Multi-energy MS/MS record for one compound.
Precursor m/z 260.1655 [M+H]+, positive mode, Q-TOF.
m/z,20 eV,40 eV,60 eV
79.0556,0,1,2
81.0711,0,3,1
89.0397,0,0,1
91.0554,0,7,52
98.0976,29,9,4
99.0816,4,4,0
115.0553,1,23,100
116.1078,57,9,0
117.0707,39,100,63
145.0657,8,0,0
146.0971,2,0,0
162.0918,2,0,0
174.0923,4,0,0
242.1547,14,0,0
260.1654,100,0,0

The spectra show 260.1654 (C16H22NO2+) as the strongest signal at low energy, with 115.0553 (C9H7+) taking its place at high energy.
Identify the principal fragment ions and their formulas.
242.1547 C16H20NO+, 117.0707 C9H9+, 116.1078 C6H14NO+, 115.0553 C9H7+, 98.0976 C6H12N+, 91.0554 C7H7+
What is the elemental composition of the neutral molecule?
C16H21NO2
Predicted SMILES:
CC1(CO)CCCN1C(=O)C1Cc2ccccc2C1
